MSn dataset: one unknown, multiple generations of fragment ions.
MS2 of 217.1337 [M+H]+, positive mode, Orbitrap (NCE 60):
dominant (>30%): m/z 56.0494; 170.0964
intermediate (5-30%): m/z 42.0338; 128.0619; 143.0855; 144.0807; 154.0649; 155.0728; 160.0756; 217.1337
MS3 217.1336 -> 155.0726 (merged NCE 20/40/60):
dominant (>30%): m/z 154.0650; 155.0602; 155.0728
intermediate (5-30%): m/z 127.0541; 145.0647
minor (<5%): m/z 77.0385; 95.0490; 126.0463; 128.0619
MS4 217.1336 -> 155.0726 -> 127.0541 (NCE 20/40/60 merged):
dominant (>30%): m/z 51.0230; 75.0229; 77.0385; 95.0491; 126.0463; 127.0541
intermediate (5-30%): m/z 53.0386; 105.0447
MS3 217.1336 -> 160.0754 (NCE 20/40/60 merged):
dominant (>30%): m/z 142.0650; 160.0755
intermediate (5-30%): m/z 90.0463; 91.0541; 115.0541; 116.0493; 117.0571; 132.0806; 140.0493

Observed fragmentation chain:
C13H17N2O+ -(C2H8NO)-> C11H9N+ -(CH2N)-> C10H7+
C13H17N2O+ -(C3H7N)-> C10H10NO+
- What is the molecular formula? C13H16N2O
- Proposed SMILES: N1CCC2(CC1)C(=O)Nc1ccc(C)cc12
- Give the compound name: 5-Methylspiro[indoline-3,4'-piperidin]-2-one
